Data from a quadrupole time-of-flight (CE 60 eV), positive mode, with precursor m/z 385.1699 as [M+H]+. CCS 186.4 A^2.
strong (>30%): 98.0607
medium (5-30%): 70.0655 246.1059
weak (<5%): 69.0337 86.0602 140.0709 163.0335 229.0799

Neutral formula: C20H24N4O2S. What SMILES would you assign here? O=C1CCCN1CCC(=O)N1CCC(c2nc(-c3ccncc3)cs2)CC1.
